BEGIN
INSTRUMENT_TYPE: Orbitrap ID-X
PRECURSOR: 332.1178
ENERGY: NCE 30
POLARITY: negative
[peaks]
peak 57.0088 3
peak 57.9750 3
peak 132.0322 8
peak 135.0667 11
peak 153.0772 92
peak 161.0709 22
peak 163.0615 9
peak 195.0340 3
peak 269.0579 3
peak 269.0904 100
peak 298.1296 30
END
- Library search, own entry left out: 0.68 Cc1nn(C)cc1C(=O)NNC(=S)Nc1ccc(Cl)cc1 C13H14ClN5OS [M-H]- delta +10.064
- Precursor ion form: [M-H]-
- Which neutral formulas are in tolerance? C13H21FN3O4P (-0.9 ppm), C15H19N5O2S (-2.6 ppm), C15H16F5N3 (-4.1 ppm); 28 CHNOPSFCl formulas within 5 ppm
- Molecular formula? C15H19N5O2S
- Annotate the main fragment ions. 153.0772 C6H9N4O-, 135.0667 C6H7N4-, 57.9750 CNS-, 57.0088 CHN2O-
- Which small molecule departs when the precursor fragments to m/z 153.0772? C9H9NOS
- Report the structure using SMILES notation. CCOc1ccc(NC(=S)NNC(=O)c2cc(C)n(C)n2)cc1
- Annotated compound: 2-[(1,5-dimethyl-1H-pyrazol-3-yl)carbonyl]-N-(4-ethoxyphenyl)hydrazinecarbothioamide
